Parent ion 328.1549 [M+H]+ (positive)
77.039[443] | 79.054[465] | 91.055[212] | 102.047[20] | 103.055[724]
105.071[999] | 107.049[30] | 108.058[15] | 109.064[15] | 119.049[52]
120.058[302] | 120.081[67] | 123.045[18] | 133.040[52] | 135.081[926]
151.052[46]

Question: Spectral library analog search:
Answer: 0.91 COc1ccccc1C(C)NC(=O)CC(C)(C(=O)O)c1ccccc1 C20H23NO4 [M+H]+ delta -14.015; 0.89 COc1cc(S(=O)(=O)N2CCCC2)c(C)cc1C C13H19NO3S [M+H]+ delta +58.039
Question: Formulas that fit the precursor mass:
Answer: C19H21NO4 (+1.7 ppm), C10H26N5O3PS (-5.4 ppm), C14H27F2NOS2 (-7.9 ppm), C12H26NO7P (+9.0 ppm), C17H20F3NO2 (+9.2 ppm); 39 CHNOPSFCl formulas within 10 ppm
Question: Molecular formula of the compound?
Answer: C19H21NO4
Question: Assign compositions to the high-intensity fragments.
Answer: 135.081 C9H11O+, 105.071 C8H9+, 103.055 C8H7+
Question: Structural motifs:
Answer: carboxylic acid, amide, methoxy, benzene ring
Question: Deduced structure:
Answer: COc1ccc(C(C)C(=O)NCC(C(=O)O)c2ccccc2)cc1
Question: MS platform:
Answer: Bruker timsTOF Pro 2
Question: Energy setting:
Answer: 60 eV
Question: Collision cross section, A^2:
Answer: 173.9
